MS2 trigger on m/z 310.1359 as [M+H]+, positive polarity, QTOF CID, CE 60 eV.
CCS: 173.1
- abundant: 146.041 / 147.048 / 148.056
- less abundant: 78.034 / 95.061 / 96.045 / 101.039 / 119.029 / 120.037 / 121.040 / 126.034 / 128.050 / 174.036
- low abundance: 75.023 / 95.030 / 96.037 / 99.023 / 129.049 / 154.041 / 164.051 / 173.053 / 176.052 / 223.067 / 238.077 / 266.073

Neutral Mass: 309.1277
Precursor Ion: C18H17FN3O+
Formula: C18H16FN3O
Rdbe: 12
Smiles: CC(C)N(C(=O)c1cnc2ccc(F)cc2c1)c1cccnc1
